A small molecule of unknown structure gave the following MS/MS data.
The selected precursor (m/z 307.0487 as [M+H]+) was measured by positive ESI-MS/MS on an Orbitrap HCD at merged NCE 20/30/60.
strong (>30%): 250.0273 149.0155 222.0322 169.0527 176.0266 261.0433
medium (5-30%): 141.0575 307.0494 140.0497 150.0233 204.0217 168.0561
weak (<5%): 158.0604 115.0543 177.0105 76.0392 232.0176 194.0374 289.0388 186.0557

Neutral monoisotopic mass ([M+H]+): 307.0487 - 1.0073 = 306.0414 Da
Of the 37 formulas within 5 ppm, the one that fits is C14H11ClN2O4 (+2.3 ppm, RDBE 10).
Proposed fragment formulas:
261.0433 C13H10ClN2O2+, loss of formic acid (or H2O + CO) (CH2O2)
204.0217 C11H7ClNO+, loss of C3H5NO3
176.0266 C10H7ClN+, loss of C4H5NO4
141.0575 C10H7N+, loss of C4H5ClNO4
140.0497 C10H6N+, loss of C4H6ClNO4
Molecule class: Organic acids and derivatives > Carboxylic acids and derivatives > Amino acids, peptides, and analogues
Structure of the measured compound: Vadadustat, C14H11ClN2O4, O=C(O)CNC(=O)c1ncc(-c2cccc(Cl)c2)cc1O.
